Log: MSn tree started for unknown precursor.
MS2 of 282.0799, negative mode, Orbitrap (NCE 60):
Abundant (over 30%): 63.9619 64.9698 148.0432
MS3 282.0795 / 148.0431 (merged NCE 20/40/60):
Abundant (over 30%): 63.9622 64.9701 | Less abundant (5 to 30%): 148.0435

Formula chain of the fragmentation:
C13H16NO4S-, minus C8H6O2 gives C5H10NO2S-
{"adduct": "[M-H]-", "formula": "C13H17NO4S", "smiles": "Cc1ccc(C(=O)O)cc1S(=O)(=O)N1CCCCC1"}
